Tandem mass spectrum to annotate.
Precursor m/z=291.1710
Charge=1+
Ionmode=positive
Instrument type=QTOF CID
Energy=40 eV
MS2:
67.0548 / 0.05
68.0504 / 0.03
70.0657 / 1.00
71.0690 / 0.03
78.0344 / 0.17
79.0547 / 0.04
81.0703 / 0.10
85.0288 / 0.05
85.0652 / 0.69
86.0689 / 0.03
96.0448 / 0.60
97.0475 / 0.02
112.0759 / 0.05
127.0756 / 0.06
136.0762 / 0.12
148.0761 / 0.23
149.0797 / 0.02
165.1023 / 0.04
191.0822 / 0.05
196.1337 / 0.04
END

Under [M+H]+, neutral M equals 291.1710 - 1.0073 = 290.1637 Da.
Tolerance 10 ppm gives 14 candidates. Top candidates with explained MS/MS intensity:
C16H22N2O3 +2.3 ppm, 96%
C10H23N6O2P +5.9 ppm, 88%
C9H19FN8O2 +7.7 ppm, 89%
Fragment-based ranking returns C16H22N2O3; error = +2.3 ppm, RDBE = 7.
Identify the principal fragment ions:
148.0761 C9H10NO+, loss of C7H13NO2
136.0762 C8H10NO+, loss of C8H13NO2
127.0756 C7H11O2+, loss of C9H12N2O
96.0448 C5H6NO+, loss of C11H17NO2
85.0652 C5H9O+, loss of C11H14N2O2
85.0288 C4H5O2+, loss of C12H18N2O
81.0703 C6H9+, loss of C10H14N2O3
78.0344 C5H4N+, loss of C11H19NO3
70.0657 C4H8N+, loss of C12H15NO3; pyrrolinium (proline/pyrrolidine immonium)
Q: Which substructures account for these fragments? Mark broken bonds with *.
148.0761 *CCC(C*)Oc1ccccn1
127.0756 *C(=O)CC1CCCCO1
96.0448 *Oc1ccccn1
85.0652 *C1CCCCO1
The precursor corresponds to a C16H22N2O3 species with structure O=C(CC1CCCCO1)N1CCC(Oc2ccccn2)C1.
